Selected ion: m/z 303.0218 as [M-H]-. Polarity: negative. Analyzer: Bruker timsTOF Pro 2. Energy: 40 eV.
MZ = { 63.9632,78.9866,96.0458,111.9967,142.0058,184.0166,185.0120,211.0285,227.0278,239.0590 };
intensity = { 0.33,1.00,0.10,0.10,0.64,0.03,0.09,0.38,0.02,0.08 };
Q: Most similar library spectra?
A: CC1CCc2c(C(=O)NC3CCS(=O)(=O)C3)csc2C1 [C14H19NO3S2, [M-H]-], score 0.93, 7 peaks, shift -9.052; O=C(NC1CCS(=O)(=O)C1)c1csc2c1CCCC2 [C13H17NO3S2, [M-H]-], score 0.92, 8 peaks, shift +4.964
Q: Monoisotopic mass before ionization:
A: 304.0285
Q: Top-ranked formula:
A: C11H13ClN2O4S
Q: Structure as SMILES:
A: COc1ncc(C(=O)NC2CCS(=O)(=O)C2)cc1Cl
Q: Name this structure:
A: 5-chloro-N-(1,1-dioxo-1lambda6-thiolan-3-yl)-6-methoxypyridine-3-carboxamide
